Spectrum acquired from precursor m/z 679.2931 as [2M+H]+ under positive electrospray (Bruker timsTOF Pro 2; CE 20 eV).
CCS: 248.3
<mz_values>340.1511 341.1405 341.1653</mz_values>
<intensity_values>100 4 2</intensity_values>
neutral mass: 339.1444
formula: C16H17N7O2
fragments: 340.1511 C16H18N7O2+
